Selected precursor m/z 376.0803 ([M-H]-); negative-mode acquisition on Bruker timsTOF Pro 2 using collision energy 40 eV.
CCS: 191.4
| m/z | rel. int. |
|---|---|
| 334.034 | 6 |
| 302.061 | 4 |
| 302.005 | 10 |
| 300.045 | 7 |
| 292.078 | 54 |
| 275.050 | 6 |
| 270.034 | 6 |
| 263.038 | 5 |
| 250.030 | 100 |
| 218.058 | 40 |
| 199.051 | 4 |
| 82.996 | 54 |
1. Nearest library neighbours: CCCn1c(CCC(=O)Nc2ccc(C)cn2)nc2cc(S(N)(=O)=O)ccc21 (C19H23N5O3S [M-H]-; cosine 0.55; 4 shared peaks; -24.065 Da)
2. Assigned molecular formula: C17H19N3O3S2
3. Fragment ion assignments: 334.034 C14H12N3O3S2-; 302.005 C13H8N3O2S2-; 300.045 C14H10N3O3S-; 292.078 C13H14N3O3S-; 275.050 C13H11N2O3S-; 250.030 C10H8N3O3S-; 218.058 C10H8N3O3-; 82.996 C4H3S-
4. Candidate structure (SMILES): c1(=O)[nH]c(SCCC)nc2c1C(c1cccs1)C(C(=O)OC)=C(C)N2
